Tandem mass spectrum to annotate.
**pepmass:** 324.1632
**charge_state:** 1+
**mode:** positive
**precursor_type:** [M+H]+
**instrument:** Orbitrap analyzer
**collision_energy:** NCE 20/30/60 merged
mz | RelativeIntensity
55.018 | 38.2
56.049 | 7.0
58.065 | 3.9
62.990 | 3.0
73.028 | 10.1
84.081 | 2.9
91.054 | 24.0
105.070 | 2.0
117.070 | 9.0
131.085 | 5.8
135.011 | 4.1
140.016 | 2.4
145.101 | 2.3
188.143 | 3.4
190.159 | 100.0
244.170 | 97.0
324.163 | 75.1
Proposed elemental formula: C17H25NO3S. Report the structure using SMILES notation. CS(=O)(=O)CCC(=O)N1CCC(CCc2ccccc2)CC1.
